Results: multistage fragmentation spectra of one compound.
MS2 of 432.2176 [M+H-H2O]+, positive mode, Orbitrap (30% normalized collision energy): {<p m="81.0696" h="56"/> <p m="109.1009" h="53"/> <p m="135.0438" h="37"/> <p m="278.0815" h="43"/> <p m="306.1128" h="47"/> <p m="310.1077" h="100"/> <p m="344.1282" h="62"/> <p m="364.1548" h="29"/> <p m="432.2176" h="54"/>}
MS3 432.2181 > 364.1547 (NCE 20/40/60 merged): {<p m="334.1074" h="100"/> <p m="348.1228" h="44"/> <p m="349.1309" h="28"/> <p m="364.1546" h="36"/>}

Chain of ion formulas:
C27H30NO4+ -(C5H8)-> C22H22NO4+
{"formula": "C27H31NO5", "class": "Organoheterocyclic compounds > Quinolines and derivatives > Phenylquinolines", "smiles": "COc1ccc(C2(O)c3c(ccc4c3OC(C)(CCC=C(C)C)C=C4)NC(=O)C2OC)cc1"}
